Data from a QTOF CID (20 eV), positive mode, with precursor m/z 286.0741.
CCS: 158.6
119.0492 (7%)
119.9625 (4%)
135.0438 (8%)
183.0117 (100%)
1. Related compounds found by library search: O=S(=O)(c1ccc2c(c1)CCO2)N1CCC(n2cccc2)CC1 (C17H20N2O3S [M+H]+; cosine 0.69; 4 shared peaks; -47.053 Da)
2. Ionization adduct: [M+H]+
3. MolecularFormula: C12H15NO5S
4. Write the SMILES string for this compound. CC(C(=O)O)N(C)S(=O)(=O)c1ccc2c(c1)CCO2
